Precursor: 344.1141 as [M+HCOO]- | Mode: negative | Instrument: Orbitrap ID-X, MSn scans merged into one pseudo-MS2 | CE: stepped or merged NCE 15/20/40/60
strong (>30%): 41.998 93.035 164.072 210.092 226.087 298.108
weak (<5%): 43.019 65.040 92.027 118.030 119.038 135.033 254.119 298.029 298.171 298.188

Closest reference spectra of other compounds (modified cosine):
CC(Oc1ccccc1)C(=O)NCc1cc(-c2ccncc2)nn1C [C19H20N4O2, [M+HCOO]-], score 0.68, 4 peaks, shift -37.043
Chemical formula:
C17H17NO4
Structurally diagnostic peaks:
41.998 = cyanate
Propose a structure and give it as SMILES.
CCOc1ccc(C(=O)NCc2cccc(C(=O)O)c2)cc1
